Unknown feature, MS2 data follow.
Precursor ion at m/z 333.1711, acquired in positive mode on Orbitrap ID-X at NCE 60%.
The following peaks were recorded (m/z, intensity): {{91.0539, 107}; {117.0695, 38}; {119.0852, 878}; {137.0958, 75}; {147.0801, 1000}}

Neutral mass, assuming [M+H]+: 333.1711 - 1.0073 = 332.1638 Da.
Taking C20H20N4O from the 22 candidates at 5 ppm (+0.3 ppm error, RDBE 13).
Here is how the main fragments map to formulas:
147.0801 C10H11O+, loss of C10H10N4
119.0852 C9H11+, loss of C11H10N4O
117.0695 C9H9+, loss of C11H12N4O
Which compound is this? 2,4,6-trimethyl-N-{[3-(pyridin-3-yl)pyrazin-2-yl]methyl}benzamide, C20H20N4O, SMILES c1(C(=O)NCc2nccnc2-c2cccnc2)c(C)cc(C)cc1C.
